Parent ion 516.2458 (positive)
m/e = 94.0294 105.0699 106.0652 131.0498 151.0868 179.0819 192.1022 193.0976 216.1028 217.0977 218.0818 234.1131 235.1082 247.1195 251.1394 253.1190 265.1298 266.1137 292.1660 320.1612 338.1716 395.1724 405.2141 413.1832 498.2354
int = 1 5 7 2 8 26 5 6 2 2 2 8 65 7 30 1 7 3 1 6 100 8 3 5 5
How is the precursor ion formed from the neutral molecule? [M+H]+
What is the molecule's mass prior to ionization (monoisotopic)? 515.2380
What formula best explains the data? C25H33N5O7
What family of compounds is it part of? Peptidomimetics / Hybrid peptides
Assigned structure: O=C(O)C(CC)NC(=O)CC(NC(=O)C(CO)NC(=O)C(CC)NC(=O)c1ccc[nH]1)c1ccccc1
Identified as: Asterinin D
Occurrence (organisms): Aster tataricus
MS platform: Orbitrap ID-X
Which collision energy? NCE 20
